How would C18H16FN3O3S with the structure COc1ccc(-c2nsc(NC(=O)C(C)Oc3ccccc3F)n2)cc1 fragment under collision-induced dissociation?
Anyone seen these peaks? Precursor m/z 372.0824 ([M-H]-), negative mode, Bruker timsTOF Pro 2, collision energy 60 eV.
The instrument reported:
strong (>30%): 111.025
medium (5-30%): 91.018 95.024 135.036
weak (<5%): 159.057
Ion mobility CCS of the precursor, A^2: 204.6
